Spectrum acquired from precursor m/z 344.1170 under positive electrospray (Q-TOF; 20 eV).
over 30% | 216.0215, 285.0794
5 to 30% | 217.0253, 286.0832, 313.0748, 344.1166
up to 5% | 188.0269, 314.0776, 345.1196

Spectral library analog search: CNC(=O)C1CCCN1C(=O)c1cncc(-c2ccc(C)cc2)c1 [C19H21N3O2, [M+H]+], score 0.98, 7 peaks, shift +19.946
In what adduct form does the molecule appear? [M+H]+
From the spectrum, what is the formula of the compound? C18H18ClN3O2
Elucidated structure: CNC(=O)C1CCCN1C(=O)c1cncc(-c2ccc(Cl)cc2)c1
